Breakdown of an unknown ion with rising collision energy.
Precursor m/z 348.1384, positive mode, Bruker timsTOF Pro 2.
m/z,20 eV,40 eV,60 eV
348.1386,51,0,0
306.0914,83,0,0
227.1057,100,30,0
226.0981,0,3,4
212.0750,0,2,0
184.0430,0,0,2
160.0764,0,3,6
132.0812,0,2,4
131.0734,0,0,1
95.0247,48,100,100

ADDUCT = [M+H]+
FRAGMENTS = 306.0914 C14H16N3O3S+, 95.0247 C4H3N2O+
FORMULA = C17H21N3O3S
SMILES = CC(C)n1nccc1C(=O)N1CCCc2cc(S(C)(=O)=O)ccc21
